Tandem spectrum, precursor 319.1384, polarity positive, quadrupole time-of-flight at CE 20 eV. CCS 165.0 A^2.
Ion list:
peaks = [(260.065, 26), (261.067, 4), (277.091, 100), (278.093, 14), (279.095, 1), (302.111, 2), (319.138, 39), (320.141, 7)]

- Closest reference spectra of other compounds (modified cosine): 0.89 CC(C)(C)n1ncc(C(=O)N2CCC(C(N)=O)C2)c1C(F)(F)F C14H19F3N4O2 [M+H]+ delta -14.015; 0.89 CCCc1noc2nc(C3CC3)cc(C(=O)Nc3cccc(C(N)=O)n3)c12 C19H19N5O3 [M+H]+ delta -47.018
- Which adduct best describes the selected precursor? [M+H]+
- Monoisotopic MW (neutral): 318.1304
- Identify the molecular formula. C13H17F3N4O2
- Equivalents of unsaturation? 6
- Resolved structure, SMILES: CC(C)Oc1nccnc1N1CC(C(N)=O)C(C(F)(F)F)C1
